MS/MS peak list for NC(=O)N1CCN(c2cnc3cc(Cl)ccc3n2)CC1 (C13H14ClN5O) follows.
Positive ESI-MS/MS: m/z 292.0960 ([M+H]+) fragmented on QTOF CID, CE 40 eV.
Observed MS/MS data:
tall (30-100%) at m/z 179.0370; 206.0486 [C10H9ClN3+].
medium (5-30%) at m/z 144.0682; 163.0056 [C8H4ClN2+]; 232.0639 [C12H11ClN3+]; 233.0595 [C11H10ClN4+]; 275.0692 [C13H12ClN4O+].
short (0-5%) at m/z 70.0653 [C4H8N+]; 204.0320 [C10H7ClN3+].
CCS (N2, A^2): 162.4
